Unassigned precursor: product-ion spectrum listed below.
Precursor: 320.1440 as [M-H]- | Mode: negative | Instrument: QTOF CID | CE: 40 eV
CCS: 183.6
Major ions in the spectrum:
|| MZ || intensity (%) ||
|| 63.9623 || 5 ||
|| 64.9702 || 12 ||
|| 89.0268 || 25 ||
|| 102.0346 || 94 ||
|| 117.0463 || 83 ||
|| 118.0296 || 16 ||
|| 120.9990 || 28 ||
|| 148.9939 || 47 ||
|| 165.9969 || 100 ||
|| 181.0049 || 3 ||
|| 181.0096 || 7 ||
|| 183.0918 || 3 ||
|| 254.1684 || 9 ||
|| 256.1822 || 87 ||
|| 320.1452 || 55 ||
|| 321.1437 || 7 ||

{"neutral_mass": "321.1511", "precursor_ion": "C16H22N3O2S-", "fragments": "165.9969 C7H4NO2S-, 148.9939 C7H3NOS-, 120.9990 C6H3NS-, 102.0346 C7H4N-, 64.9702 HO2S-", "formula": "C16H23N3O2S", "rdbe": "7", "groups": "tertiary amine; nitrile; sulfonamide; benzene ring; piperidine", "name": "3-cyano-N-[(1-propylpiperidin-4-yl)methyl]benzene-1-sulfonamide", "smiles": "CCCN1CCC(CNS(=O)(=O)c2cccc(C#N)c2)CC1"}
